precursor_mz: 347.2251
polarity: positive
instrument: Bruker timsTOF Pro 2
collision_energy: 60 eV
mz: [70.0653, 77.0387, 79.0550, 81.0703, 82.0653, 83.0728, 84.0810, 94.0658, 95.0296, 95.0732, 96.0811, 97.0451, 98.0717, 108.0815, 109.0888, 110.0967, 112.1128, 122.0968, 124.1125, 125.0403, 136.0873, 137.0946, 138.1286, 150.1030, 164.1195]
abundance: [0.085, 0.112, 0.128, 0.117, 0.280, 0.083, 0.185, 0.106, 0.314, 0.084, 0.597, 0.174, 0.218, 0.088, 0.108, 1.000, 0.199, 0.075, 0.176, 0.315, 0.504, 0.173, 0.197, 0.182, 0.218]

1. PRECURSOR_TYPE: [M+H]+
2. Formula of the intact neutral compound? C19H27FN4O
3. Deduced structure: Cc1nc(C)n(CC2CCCN(CCCOc3ccc(F)cc3)C2)n1
